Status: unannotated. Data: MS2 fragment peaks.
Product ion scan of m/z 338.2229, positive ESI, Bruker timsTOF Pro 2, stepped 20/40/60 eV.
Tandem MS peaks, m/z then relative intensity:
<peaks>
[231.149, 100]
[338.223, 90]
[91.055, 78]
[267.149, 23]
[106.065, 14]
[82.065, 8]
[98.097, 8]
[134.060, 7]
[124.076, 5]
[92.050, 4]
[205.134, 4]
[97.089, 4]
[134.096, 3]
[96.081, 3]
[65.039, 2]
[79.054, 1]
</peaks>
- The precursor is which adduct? [M+H]+
- Molecular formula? C21H27N3O
- Structure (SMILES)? CC1(C)CN(C(=O)CCc2cccnc2)CCN1Cc1ccccc1
